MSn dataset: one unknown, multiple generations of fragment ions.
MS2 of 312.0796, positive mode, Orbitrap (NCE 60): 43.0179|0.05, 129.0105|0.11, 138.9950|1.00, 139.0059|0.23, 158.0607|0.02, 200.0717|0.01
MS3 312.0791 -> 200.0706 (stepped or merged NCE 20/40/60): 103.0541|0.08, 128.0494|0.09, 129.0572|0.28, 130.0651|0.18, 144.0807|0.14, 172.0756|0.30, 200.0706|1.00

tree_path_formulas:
C18H15ClNO2+ -(C6H5Cl)-> C12H10NO2+
ADDUCT	[M+H]+
FORMULA	C18H14ClNO2
SMILES	c1ccc2c(C(C)=O)c(C)c(C(=O)c3ccc(Cl)cc3)n2c1
